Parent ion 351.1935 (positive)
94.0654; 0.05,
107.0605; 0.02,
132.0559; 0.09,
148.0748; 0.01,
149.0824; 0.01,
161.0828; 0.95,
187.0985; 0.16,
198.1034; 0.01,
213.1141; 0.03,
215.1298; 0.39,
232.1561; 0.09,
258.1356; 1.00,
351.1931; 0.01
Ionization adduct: [M+H]+. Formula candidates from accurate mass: C21H25F3O (+1.4 ppm), C19H22N6O (+2.0 ppm), C19H30N2S2 (+3.4 ppm); 42 CHNOPSFCl formulas within 10 ppm. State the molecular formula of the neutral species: C19H22N6O. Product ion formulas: 258.1356 C13H16N5O+; 215.1298 C12H15N4+; 187.0985 C10H11N4+; 161.0828 C8H9N4+; 132.0559 C7H6N3+. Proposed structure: C1CN(c2nc(C)nc3[nH]ccc23)CCC1NC(=O)Nc1ccccc1. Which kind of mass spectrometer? Bruker timsTOF Pro 2. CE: 40 eV. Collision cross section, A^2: 186.7.
